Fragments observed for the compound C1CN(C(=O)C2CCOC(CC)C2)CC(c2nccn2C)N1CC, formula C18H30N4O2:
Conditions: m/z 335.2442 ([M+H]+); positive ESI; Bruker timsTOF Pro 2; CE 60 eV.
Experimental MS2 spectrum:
peak_mz  Relative  annotation
67.0549  66  C5H7+
83.0608  999  C4H7N2+
84.0809  492  C5H10N+
93.0710  57  C7H9+
95.0859  243  C7H11+
97.0766  203  C5H9N2+
109.0763  21  C6H9N2+
111.0925  129  C6H11N2+
112.1004  286  C6H12N2+
113.1080  647  C6H13N2+
139.1228  48  C8H15N2+
141.0916  46  C8H13O2+
153.1398  24  C9H17N2+
180.1268  44  C10H16N2O+
253.1906  40  C14H25N2O2+
Ion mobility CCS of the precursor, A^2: 180.9
